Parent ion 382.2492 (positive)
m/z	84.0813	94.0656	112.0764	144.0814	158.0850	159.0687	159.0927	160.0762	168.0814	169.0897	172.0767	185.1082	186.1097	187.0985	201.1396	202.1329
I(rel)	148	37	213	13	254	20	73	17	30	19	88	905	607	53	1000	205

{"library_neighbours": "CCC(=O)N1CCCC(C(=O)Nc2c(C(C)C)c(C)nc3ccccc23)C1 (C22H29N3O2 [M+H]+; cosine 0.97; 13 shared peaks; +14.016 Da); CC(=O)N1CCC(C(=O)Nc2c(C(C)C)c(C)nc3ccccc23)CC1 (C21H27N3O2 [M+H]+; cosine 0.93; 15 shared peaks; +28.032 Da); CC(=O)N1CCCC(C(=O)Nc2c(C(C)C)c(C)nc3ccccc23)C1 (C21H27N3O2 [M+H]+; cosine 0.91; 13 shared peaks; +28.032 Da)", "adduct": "[M+H]+", "formula": "C23H31N3O2", "fragments": "201.1396 C13H17N2+; 185.1082 C12H13N2+; 158.0850 C10H10N2+", "smiles": "CC(C)c1c(C)nc2ccccc2c1NC(=O)C1CCN(C(=O)C(C)C)CC1", "name": "N-[2-methyl-3-(propan-2-yl)quinolin-4-yl]-1-(2-methylpropanoyl)piperidine-4-carboxamide", "instrument": "Bruker timsTOF Pro 2", "collision_energy": "60 eV", "ccs": "199.1"}
